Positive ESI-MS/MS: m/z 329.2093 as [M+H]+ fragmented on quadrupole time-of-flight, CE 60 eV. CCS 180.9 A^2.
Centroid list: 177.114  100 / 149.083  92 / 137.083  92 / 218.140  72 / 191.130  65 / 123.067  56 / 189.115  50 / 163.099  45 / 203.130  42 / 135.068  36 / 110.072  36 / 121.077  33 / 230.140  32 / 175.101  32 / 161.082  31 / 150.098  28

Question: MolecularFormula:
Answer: C17H24N6O
Question: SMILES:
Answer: Cc1nc(CC2CCCN(c3cc(NCC4CC4)ncn3)C2)no1
